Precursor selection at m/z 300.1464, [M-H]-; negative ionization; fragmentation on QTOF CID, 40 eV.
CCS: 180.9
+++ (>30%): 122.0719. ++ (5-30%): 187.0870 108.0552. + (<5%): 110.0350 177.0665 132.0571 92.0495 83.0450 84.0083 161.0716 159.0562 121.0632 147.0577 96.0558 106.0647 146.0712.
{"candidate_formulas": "C15H19N5O2 (-0.7 ppm), C10H20ClN9 (+2.2 ppm), C12H20FN5O3 (-4.5 ppm), C14H24ClN3O2 (-6.7 ppm), C13H18F3N5 (+7.5 ppm); 22 CHNOPSFCl formulas within 10 ppm", "formula": "C15H19N5O2", "precursor_ion": "C15H18N5O2-", "smiles": "Cc1n[nH]c(C2CCC(CNC(=O)c3cnccc3C)O2)n1"}
